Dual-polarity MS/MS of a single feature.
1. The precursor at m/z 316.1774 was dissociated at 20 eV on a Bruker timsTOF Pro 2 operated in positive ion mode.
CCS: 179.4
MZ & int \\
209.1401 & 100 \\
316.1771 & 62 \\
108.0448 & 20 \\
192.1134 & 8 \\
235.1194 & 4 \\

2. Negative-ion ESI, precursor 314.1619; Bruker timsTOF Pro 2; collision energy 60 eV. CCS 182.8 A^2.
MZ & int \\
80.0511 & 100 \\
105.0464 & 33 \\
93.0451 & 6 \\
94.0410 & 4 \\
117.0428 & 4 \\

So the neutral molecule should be 315.1701 from 316.1774 as [M+H]+, 315.1692 from 314.1619 as [M-H]-.
FORMULA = C16H21N5O2
FRAGMENTS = from the [M-H]- precursor, 105.0464 C6H5N2-, 94.0410 C4H4N3-, 93.0451 C5H5N2-, 80.0511 C5H6N-
SMILES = COC1CC(CNC(=O)c2cc[nH]c2C)N(c2ccncn2)C1
